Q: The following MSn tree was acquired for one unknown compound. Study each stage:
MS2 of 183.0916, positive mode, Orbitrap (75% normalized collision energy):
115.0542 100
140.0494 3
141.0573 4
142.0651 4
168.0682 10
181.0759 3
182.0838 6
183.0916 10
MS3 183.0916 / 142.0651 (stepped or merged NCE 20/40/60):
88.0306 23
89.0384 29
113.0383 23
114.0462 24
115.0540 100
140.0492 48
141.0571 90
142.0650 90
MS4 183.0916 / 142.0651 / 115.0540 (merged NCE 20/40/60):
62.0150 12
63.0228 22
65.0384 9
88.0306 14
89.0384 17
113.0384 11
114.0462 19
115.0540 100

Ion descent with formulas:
C12H11N2+, minus C2H3N gives C10H8N+, minus CHN gives C9H7+
1. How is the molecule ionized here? [M+H]+
2. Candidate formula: C12H10N2
3. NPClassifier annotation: Alkaloids; Tryptophan alkaloids
4. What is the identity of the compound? Harman
5. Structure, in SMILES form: Cc1nccc2c1[nH]c1ccccc12
